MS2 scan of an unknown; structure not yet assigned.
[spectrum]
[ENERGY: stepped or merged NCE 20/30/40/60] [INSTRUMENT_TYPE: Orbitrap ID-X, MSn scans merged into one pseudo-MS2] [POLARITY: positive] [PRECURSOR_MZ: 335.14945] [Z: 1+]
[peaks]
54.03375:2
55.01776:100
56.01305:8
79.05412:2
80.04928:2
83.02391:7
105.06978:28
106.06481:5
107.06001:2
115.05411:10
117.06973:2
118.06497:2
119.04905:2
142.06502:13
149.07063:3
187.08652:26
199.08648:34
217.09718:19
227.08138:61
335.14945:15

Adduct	[M+H]+
Neutral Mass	334.1430
Precursor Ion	C19H19N4O2+
Fragments	227.08138 C13H11N2O2+, 199.08648 C12H11N2O+, 187.08652 C11H11N2O+, 56.01305 C2H2NO+, 55.01776 C3H3O+
Formula	C19H18N4O2
Smiles	Cc1ccc(-c2cc(=O)n(CC(=O)NCc3ccncc3)cn2)cc1
